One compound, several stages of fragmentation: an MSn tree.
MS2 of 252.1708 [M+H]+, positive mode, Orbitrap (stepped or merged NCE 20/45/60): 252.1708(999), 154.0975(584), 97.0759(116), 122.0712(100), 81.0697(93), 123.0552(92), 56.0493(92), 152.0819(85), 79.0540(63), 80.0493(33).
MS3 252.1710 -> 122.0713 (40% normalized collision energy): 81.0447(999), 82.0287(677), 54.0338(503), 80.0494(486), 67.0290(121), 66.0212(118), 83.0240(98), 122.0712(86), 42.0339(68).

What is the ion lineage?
C13H22N3O2+ -(C7H14O2)-> C6H8N3+
{"formula": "C13H21N3O2", "smiles": "COc1nc(C)cc(N(C)CC2(O)CCCC2)n1"}
